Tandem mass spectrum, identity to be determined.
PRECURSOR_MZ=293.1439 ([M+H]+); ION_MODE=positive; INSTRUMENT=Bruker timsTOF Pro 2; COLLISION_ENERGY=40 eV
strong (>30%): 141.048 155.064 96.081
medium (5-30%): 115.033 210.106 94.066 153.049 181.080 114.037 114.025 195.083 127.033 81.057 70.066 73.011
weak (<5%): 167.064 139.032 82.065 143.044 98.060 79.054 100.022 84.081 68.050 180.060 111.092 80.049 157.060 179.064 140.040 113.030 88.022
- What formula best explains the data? C14H20N4OS
- Inferred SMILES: CC1CN(Cc2cc(C)on2)CCN1c1nc(C)cs1
- Name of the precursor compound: 2-methyl-4-[(5-methyl-1,2-oxazol-3-yl)methyl]-1-(4-methyl-1,3-thiazol-2-yl)piperazine
